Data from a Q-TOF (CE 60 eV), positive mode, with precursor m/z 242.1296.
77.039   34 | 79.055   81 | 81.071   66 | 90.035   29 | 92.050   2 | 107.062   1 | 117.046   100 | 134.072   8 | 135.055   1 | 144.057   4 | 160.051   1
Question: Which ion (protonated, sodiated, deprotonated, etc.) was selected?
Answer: [M+H-H2O]+
Question: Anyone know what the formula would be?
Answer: C14H17N3O2
Question: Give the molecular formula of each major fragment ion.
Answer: 117.046 C7H5N2+, 90.035 C6H4N+, 81.071 C6H9+, 79.055 C6H7+, 77.039 C6H5+
Question: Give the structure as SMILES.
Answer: C1CC(CC(=O)N2CCc3ncccc32)CNC1=O
